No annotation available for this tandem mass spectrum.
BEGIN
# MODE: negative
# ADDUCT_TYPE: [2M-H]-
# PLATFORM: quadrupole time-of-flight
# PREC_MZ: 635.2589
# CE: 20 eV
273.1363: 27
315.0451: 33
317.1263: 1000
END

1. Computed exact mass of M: 318.1328
2. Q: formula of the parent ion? C30H35N8O8-
3. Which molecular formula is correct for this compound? C15H18N4O4
4. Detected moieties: carboxylic acid; amide; pyridine; morpholine; pyrazole
5. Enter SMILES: Cc1cc(C(=O)N2CCOCC2CC(=O)O)c2cnn(C)c2n1
